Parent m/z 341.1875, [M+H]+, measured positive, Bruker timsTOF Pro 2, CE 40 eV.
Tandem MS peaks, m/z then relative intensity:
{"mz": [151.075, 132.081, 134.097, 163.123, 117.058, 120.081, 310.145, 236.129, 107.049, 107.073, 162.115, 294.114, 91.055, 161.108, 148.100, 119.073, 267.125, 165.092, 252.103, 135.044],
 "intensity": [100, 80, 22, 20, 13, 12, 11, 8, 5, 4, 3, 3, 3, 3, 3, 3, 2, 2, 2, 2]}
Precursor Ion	C20H25N2O3+
Neutral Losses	CH5N (methylamine) to 310.145
Formula	C20H24N2O3
Smiles	COc1ccc(CC(=O)N2CCN(C)Cc3ccccc32)cc1OC
